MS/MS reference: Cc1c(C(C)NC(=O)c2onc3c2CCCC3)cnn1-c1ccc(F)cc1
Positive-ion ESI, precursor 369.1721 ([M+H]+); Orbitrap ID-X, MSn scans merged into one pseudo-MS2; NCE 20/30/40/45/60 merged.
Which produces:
75.023; 56 <C6H3+> | 95.029; 11 <C6H4F+> | 113.040; 42 | 123.035; 35 | 133.045; 19 | 135.048; 7 | 136.056; 100 | 150.055; 7 <C8H8NO2+> | 160.056; 9 <C10H7FN+> | 161.064; 35 | 162.071; 22 | 176.087; 28 | 177.082; 19 <C10H10FN2+> | 187.067; 15 <C11H8FN2+> | 203.098; 75 <C12H12FN2+> | 369.172; 12 <C20H22FN4O2+>
